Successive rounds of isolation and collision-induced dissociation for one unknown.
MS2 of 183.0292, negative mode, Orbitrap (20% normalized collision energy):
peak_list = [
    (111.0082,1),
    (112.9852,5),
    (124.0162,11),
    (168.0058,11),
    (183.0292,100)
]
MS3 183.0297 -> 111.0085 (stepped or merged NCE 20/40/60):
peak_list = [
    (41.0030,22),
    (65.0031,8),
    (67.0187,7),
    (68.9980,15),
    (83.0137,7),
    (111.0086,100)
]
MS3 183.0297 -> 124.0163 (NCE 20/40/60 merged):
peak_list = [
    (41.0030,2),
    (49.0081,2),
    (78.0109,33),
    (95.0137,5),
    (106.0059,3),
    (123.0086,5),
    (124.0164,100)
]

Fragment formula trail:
C8H7O5- -(C2H3O2)-> C6H4O3-
- How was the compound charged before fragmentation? [M-H]-
- Formula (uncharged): C8H8O5
- Assigned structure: O(C)C(=O)c1cc(O)c(O)c(O)c1
- Which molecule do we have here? Methyl gallate
- Reported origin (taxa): Haematoxylum campechianum, Paeonia emodi, Galphimia glauca, Combretum quadrangulare, among others
